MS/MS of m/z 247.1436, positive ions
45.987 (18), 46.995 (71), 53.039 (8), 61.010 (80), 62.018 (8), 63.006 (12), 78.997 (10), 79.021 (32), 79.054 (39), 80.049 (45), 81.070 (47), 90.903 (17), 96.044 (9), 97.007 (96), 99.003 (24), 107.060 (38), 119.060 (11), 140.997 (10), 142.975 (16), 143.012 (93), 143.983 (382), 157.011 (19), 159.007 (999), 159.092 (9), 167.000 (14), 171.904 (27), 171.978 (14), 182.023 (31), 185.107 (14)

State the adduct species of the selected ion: [M+H-H2O]+
Candidate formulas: C14H20N2O3 (-1.9 ppm), C7H17FN8O2 (+3.9 ppm), C7H20N8OS (-4.5 ppm), C14H23ClF2 (+4.7 ppm); 7 CHNOPSFCl formulas within 5 ppm
Empirical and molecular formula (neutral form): C14H20N2O3
Which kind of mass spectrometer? Orbitrap ID-X
Collision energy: NCE 60%
